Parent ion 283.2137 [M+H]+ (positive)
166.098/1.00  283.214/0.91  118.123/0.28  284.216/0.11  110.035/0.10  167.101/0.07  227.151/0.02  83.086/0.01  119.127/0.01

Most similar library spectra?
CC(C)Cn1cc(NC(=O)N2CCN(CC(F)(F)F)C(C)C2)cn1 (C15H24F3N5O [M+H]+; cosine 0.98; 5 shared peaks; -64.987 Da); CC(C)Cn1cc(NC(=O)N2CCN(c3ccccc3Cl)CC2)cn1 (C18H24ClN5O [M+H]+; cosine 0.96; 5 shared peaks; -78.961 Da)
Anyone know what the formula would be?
C14H26N4O2
Ion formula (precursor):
C14H27N4O2+
Structure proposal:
CC(C)Cn1cc(NC(=O)NC(CO)C(C)(C)C)cn1
Instrument:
Bruker timsTOF Pro 2
Energy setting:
20 eV
Collision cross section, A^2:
177.5
